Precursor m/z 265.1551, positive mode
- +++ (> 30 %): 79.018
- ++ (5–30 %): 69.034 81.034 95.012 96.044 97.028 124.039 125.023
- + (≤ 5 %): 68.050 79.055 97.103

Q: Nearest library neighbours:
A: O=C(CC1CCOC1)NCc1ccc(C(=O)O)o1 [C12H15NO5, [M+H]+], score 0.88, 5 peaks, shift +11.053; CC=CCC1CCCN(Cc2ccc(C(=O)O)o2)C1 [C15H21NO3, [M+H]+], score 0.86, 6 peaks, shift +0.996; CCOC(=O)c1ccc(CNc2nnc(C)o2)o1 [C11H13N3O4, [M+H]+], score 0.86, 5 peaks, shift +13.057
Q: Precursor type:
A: [M+H]+
Q: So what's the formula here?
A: C14H20N2O3
Q: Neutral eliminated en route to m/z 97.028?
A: C9H16N2O
Q: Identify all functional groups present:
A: amide; furan
Q: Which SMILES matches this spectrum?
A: NC(=O)c1ccc(CNC(=O)C2CCCCCC2)o1
Q: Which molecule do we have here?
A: 5-[(cycloheptylformamido)methyl]furan-2-carboxamide
Q: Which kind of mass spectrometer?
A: Bruker timsTOF Pro 2
Q: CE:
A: 60 eV
Q: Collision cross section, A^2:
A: 164.6
